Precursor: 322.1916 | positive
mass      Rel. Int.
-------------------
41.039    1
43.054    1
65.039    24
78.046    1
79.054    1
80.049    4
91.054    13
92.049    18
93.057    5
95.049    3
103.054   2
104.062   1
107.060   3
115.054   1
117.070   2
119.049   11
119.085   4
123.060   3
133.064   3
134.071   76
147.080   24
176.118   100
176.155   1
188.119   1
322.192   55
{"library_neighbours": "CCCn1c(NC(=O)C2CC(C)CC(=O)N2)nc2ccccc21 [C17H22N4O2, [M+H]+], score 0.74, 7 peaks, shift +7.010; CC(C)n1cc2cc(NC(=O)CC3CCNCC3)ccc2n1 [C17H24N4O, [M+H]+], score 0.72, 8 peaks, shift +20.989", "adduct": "[M+H]+", "formula": "C20H23N3O", "diagnostic_ions": "91.054 = benzyl/tropylium", "groups": "phenol; benzene ring; imidazole", "smiles": "C=CCc1cccc(CNc2nc3ccccc3n2CCC)c1O", "instrument": "Orbitrap ID-X, MSn scans merged into one pseudo-MS2", "collision_energy": "merged NCE 20/40/45/60"}
